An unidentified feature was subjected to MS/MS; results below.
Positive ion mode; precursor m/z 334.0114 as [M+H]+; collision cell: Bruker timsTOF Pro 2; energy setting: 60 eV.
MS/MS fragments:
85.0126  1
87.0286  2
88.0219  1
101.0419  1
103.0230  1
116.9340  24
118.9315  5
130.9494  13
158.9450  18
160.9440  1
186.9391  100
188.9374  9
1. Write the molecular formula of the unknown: C12H16BrNO3S
2. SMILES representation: C1CS(=O)CC(C)CN1C(=O)c1cc(Br)oc1C
